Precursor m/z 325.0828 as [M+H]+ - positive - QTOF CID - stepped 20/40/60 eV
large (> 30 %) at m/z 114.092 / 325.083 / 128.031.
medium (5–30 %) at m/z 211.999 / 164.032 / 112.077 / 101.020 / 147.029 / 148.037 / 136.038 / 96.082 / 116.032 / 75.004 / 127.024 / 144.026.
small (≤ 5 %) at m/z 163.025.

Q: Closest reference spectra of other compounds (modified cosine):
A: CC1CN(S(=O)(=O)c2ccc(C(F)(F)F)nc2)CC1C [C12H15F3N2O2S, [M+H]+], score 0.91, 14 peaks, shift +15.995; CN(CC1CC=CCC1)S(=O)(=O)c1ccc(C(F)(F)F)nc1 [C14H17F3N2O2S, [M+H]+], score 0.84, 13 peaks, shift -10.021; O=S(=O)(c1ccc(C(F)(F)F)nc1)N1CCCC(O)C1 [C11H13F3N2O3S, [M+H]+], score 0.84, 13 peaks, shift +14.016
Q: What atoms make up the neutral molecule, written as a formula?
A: C12H15F3N2O3S
Q: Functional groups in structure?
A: sulfonamide, pyridine, morpholine, trifluoromethyl
Q: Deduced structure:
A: CC1CN(S(=O)(=O)c2ccc(C(F)(F)F)nc2)C(C)CO1
